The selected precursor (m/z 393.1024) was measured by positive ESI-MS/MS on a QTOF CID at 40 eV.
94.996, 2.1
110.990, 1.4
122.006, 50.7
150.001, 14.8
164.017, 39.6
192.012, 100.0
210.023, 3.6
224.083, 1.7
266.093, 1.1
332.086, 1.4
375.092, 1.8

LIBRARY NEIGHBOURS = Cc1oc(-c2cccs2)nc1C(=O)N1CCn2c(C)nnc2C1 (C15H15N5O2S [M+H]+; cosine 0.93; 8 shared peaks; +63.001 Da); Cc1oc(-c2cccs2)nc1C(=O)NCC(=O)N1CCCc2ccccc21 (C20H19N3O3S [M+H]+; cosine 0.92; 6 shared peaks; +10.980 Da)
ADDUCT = [M+H]+
FORMULA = C20H16N4O3S
SMILES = Cc1cc(Oc2ncccn2)ccc1NC(=O)c1nc(-c2cccs2)oc1C
NAME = 5-methyl-N-[2-methyl-4-(pyrimidin-2-yloxy)phenyl]-2-(thiophen-2-yl)-1,3-oxazole-4-carboxamide
